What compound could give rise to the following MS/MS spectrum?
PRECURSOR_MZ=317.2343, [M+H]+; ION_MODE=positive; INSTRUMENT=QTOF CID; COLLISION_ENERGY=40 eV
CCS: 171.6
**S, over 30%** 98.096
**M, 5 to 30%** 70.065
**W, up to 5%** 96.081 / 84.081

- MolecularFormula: C18H28N4O
- What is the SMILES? CN1CCCC(N2CCN(Cc3cccc(C(N)=O)c3)CC2)C1
